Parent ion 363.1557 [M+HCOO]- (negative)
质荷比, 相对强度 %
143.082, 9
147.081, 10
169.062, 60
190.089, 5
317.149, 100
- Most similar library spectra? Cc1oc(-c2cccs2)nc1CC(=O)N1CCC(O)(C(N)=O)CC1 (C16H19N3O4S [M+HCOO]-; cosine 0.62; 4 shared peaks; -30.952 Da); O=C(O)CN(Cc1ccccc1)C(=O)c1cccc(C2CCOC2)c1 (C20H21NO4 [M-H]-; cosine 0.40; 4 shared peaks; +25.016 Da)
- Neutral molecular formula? C17H22N2O4
- NEUTRAL_LOSSES: CH2O2 (formic acid from the adduct) to 317.149
- Which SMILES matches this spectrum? COc1ccc2c(c1)C(C(=O)N1CCOC(C)C1C(N)=O)CC2
- MS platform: Bruker timsTOF Pro 2
- Collision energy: 20 eV
- CCS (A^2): 182.5
